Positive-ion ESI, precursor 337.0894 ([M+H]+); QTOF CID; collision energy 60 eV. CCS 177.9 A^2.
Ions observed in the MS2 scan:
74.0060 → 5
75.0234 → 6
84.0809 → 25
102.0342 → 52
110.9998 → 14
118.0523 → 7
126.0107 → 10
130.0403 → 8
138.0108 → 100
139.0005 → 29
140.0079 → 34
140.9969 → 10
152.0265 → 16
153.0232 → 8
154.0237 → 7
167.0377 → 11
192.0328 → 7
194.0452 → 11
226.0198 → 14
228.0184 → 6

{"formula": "C15H17ClN4OS", "smiles": "CC(Sc1nnc(-c2ccccc2Cl)n1C)C(=O)NC1CC1"}
